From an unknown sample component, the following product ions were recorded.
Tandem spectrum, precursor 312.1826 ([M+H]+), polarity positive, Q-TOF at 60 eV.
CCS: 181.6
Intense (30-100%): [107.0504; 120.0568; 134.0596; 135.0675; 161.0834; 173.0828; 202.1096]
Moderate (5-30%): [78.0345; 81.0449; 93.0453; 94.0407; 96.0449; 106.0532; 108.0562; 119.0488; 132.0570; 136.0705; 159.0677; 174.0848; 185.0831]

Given [M+H]+, one obtains M = 312.1826 - 1.0073 = 311.1753 Da.
Only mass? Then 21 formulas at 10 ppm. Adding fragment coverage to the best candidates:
C14H22FN5O2 -1.4 ppm, 80%
C17H21N5O +2.3 ppm, 97%
C16H25NO5 +6.6 ppm, 73%
C14H25N5OS -8.5 ppm, 79%
C10H26N5O4P +9.9 ppm, 64%
Fragment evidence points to C17H21N5O; deviation +2.3 ppm, 10 rings plus double bonds.
Assigned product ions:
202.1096 C10H12N5+, loss of C7H10O
161.0834 C8H9N4+, loss of C9H13NO
135.0675 C6H7N4+, loss of C11H15NO
120.0568 C6H6N3+, loss of C11H16N2O
107.0504 C7H7O+, loss of C10H15N5
Likely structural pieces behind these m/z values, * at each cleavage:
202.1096 *N1CCC(Nc2ccc3nccn3n2)C1
135.0675 *Nc1ccc2nccn2n1
120.0568 *c1ccc2nccn2n1
107.0504 *C(=O)CC1C=CCC1
Taken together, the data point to O=C(CC1C=CCC1)N1CCC(Nc2ccc3nccn3n2)C1 (C17H21N5O).
